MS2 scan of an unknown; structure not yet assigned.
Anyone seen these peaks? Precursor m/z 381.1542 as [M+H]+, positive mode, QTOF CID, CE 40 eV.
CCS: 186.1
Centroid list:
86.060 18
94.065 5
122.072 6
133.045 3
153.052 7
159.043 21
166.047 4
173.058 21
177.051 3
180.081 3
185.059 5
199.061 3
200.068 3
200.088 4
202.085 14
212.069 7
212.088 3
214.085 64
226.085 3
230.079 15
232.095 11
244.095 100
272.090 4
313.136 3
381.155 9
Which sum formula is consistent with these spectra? C18H19F3N4O2. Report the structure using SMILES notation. O=C(Cn1cc(C2CC2)nn1)N1CCOC(c2cccc(C(F)(F)F)c2)C1. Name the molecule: 2-(4-cyclopropyl-1H-1,2,3-triazol-1-yl)-1-{2-[3-(trifluoromethyl)phenyl]morpholin-4-yl}ethan-1-one.
